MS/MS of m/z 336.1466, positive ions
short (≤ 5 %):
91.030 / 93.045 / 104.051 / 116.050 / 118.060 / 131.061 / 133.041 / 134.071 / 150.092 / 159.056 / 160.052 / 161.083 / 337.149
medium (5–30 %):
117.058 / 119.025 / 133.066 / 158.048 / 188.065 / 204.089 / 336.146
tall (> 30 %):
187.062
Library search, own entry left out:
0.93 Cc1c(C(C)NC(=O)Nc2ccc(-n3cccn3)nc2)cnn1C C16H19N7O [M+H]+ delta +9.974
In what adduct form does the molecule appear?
[M+H]+
Empirical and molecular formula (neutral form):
C18H17N5O2
Give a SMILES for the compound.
c1ccnn1-c1ccc(NC(=O)NC2c3ccccc3CC2O)cn1
Instrument:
Bruker timsTOF Pro 2
Energy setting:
20/40/60 eV combined
Collision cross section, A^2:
181.9
